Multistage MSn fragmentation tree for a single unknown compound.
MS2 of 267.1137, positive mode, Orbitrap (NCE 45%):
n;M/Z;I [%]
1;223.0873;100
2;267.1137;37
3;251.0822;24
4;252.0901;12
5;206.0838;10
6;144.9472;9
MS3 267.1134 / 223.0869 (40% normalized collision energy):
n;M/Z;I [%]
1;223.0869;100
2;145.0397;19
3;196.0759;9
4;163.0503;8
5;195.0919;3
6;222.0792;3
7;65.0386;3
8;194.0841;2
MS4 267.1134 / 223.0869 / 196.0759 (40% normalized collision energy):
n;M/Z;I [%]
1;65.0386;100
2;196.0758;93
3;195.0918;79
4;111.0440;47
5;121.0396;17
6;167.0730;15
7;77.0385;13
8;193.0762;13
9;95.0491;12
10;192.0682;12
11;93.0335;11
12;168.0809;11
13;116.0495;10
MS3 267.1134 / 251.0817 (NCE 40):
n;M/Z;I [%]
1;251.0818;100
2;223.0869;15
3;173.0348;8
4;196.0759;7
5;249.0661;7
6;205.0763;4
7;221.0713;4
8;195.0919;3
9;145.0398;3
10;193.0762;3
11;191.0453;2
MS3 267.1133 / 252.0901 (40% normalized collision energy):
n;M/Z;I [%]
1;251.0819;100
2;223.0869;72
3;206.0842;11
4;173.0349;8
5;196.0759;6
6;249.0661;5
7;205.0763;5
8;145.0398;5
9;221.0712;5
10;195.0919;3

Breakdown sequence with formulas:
C16H15N2O2+, minus C2H4O gives C14H11N2O+, minus CHN gives C13H10NO+
C16H15N2O2+, minus CH4 gives C15H11N2O2+
C16H15N2O2+, minus CH3 gives C15H12N2O2+
1. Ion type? [M+H]+
2. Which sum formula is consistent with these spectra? C16H14N2O2
3. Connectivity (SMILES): COc1cc2ncc(-c3ccccc3)nc2cc1OC
